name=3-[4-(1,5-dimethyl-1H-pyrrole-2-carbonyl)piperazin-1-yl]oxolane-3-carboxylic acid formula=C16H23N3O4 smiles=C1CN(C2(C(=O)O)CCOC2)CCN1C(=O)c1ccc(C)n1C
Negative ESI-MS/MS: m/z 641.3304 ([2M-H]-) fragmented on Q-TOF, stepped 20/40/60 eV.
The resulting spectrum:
m/z (Th)	246.160	258.162	320.162
Abundance	32	6	100
Collision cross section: 264.7
